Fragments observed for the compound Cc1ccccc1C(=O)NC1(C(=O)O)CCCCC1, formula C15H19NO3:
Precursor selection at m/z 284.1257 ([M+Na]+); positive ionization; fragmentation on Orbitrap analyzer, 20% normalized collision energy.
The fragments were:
(284.1255,999) C15H19NNaO3+,
(224.1259,72),
(158.0570,151) C8H9NNaO+,
(120.0780,411) C6H11NNa+,
(114.0161,229),
(57.0696,77) C4H9+
